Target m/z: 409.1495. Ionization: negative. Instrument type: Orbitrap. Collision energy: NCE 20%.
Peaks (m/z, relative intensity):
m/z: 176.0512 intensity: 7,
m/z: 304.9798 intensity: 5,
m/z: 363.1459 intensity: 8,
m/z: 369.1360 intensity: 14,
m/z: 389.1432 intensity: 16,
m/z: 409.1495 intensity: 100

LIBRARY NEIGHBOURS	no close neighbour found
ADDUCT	[M-H]-
FORMULA	C19H21F3N4O3
RDBE	10
SMILES	c1(C(=O)Nc2ccn(CC(=O)N3CCOCC3)n2)ccccc1CCC(F)(F)F
